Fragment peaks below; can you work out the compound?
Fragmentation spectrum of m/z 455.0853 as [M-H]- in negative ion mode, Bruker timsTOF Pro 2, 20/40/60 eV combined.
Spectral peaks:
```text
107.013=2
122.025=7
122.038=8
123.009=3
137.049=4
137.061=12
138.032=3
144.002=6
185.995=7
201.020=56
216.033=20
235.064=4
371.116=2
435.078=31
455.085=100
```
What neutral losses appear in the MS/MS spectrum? FH (hydrogen fluoride) to 435.078
Which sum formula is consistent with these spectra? C20H22ClFN2O5S
SMILES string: c1c(S(=O)(=O)N2CCC(C(=O)Nc3cc(Cl)ccc3F)CC2)ccc(OC)c1OC
